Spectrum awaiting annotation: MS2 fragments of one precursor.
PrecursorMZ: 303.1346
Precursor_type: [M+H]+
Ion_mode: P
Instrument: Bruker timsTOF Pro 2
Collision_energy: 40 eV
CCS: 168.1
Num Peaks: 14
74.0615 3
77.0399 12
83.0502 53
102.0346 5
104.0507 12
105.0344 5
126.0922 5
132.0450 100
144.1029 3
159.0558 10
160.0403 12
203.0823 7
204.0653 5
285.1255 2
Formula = C16H18N2O4
Smiles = O=C(Cc1noc2ccccc12)N1CCOC2(CCOC2)C1
